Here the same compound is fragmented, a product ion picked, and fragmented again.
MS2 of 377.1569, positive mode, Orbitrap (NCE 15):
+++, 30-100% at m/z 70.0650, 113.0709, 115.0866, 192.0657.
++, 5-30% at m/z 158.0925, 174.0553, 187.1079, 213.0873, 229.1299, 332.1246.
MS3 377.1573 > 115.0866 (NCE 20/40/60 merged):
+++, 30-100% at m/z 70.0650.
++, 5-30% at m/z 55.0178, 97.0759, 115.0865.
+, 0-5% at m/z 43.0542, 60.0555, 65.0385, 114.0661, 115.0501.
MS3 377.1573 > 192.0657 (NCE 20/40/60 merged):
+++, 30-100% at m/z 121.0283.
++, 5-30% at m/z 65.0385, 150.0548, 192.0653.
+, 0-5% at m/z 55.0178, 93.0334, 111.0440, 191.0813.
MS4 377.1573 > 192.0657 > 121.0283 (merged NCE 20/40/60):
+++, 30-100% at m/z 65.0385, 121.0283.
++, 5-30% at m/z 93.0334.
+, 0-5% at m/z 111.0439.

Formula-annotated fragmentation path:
C16H21N6O5+ -(C11H10N4O4)-> C5H11N2O+
{"adduct": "[M+H]+", "formula": "C16H20N6O5", "smiles": "NC(=O)NCCCC(NC(=O)CCn1nnc2ccccc2c1=O)C(=O)O"}
